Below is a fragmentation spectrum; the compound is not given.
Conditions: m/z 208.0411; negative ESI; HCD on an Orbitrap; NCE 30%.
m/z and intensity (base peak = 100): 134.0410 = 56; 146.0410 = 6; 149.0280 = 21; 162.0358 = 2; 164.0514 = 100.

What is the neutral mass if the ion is [M-H]-? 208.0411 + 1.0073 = 209.0484 Da.
Searched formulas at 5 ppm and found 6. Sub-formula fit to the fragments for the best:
C6H7N7S +0.1 ppm, 0%
C7H13Cl2N3 -1.3 ppm, 0%
C10H8FNO3 -2.1 ppm, 100%
Under C10H8FNO3, m/z 164.0514 reads as C9H7FNO-; under C6H7N7S it has no valid formula.
The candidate C10H8FNO3 wins on explained fragment intensity; error -2.1 ppm, RDBE 7.
Proposed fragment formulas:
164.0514 C9H7FNO-, loss of carbon dioxide (CO2)
149.0280 C8H4FNO-, loss of C2H3O2
146.0410 C9H5FN-, loss of CH2O3
134.0410 C8H5FN-, loss of C2H2O3
Suggested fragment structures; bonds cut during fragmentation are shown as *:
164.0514 *CN1C(=O)Cc2cc(F)ccc21
149.0280 *N1C(=O)Cc2cc(F)ccc21
On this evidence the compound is 2-(5-Fluoro-2-oxo-3H-indol-1-yl)acetic acid (C10H8FNO3), SMILES O=C(O)CN1C(=O)Cc2cc(F)ccc21.
